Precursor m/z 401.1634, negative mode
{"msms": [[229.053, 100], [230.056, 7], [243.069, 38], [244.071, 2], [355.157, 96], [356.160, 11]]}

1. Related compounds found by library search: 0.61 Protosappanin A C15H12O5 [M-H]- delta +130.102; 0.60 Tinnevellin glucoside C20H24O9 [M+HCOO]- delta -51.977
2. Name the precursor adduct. [M+HCOO]-
3. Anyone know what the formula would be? C19H21FN4O2
4. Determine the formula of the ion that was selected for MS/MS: C20H22FN4O4-
5. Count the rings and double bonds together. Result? 11
6. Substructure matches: alcohol; benzene ring; pyrazole; pyrimidine; aryl fluoride
7. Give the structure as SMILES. CC1CCC(O)(Cn2cnc3c(cnn3-c3ccc(F)cc3)c2=O)CC1
8. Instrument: Bruker timsTOF Pro 2
9. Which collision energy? 20 eV
10. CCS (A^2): 199.3
